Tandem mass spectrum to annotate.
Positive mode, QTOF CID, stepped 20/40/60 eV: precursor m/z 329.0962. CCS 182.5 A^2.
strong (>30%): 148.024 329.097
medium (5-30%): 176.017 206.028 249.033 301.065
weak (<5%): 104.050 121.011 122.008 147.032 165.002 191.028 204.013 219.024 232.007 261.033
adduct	[M+H]+
formula	C17H16N2O3S
smiles	O=C(NC1CC12CCC2)c1cnc(-c2ccc3c(c2)OCO3)s1
